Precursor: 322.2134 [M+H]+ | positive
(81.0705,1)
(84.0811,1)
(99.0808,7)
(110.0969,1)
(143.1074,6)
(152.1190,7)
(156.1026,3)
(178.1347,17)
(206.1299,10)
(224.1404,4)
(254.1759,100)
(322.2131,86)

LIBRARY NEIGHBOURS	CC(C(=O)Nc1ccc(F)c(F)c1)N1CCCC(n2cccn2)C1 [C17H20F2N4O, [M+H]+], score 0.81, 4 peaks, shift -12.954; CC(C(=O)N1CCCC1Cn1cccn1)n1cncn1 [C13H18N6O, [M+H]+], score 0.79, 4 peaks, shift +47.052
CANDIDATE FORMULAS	C15H32NO4P (-2.4 ppm), C17H27N3O3 (+2.7 ppm), C15H24FN7 (-5.0 ppm), C17H27F4N (-5.7 ppm), C14H31N3O3S (-7.7 ppm); 15 CHNOPSFCl formulas within 10 ppm
FORMULA	C17H27N3O3
SMILES	CC(OCC1CCCCO1)C(=O)N1CCCC1Cn1cccn1
INSTRUMENT	Bruker timsTOF Pro 2
COLLISION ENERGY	20 eV
CCS	175.1
